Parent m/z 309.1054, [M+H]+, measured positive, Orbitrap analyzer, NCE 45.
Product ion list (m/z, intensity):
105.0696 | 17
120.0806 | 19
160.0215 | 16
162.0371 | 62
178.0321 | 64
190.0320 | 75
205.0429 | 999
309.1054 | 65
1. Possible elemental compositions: C10H12N8O4 (-0.1 ppm), C9H20Cl2F2N4O (-0.3 ppm), C18H16N2OS (-0.7 ppm); 26 CHNOPSFCl formulas within 5 ppm
2. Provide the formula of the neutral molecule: C18H16N2OS
3. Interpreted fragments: 205.0429 C10H9N2OS+, 190.0320 C10H8NOS+, 162.0371 C9H8NS+
4. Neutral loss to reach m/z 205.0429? C8H8
5. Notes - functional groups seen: amide; benzene ring; pyridine; thiophene
6. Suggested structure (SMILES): CC(NC(=O)c1ccc(-c2cccs2)nc1)c1ccccc1
7. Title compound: N-(1-PHENYLETHYL)-6-(THIOPHEN-2-YL)PYRIDINE-3-CARBOXAMIDE
